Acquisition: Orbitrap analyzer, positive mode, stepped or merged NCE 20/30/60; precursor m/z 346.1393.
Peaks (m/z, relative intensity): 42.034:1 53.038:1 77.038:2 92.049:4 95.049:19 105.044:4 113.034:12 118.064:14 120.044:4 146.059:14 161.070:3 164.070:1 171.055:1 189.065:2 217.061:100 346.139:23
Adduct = [M+H]+
Formula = C17H19N3O5
Groups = amide, imide, urea, benzene ring, morpholine
Smiles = CC1(c2cccc(C(=O)N3CC4COCC(C3)O4)c2)NC(=O)NC1=O
